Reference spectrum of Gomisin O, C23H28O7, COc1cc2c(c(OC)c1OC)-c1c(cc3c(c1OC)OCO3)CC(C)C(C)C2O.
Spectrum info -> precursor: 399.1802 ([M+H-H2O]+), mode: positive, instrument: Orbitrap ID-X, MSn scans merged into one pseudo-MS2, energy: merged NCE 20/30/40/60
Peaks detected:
above 30% of base peak: 399.1801	369.1695	330.1099	368.1616	326.1149	337.1435 | 5-30%: 299.0916	357.1330
